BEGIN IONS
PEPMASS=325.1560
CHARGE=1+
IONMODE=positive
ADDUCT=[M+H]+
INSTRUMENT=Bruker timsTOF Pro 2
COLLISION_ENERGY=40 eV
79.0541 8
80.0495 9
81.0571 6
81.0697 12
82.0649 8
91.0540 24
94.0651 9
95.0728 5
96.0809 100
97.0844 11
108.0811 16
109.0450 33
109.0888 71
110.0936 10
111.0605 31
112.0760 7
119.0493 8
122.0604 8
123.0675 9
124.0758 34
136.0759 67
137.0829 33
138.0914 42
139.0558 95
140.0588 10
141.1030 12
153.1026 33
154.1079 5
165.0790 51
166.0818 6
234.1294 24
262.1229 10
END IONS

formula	C16H21FN2O4
fragments	165.0790 C9H11NO2+, 139.0558 C8H8FO+, 136.0759 C8H10NO+, 109.0888 C7H11N+, 96.0809 C6H10N+
groups	amide, alcohol, benzene ring, piperidine, aryl fluoride
smiles	Cc1ccc(F)c(OCC(=O)N2CCCC(O)(CC(N)=O)C2)c1
name	2-{1-[2-(2-fluoro-5-methylphenoxy)acetyl]-3-hydroxypiperidin-3-yl}acetamide
